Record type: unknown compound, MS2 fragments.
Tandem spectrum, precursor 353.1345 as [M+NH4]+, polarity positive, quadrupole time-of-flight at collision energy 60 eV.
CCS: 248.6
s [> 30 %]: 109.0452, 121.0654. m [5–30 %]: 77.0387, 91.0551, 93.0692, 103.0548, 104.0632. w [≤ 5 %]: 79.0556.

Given [M+NH4]+, one obtains M = 353.1345 - 18.0338 = 335.1007 Da.
Formula: C17H18FNO3S, +4.6 ppm, RDBE 9 (one of 70 candidates at 10 ppm).
Fragment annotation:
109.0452 C7H6F+, loss of C10H16N2O3S; fluorobenzyl
103.0548 C8H7+, loss of C9H15FN2O3S
93.0692 C7H9+, loss of C10H13FN2O3S
77.0387 C6H5+, loss of C11H17FN2O3S; phenyl
Rough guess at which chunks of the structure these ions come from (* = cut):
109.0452 *Cc1cccc(F)c1
103.0548 *c1ccc(C(*)C)cc1
93.0692 *Cc1cccc(*)c1
Confirmed: O=S(C)(=O)c1ccc(C(C)NC(=O)Cc2cccc(F)c2)cc1 (C17H18FNO3S).
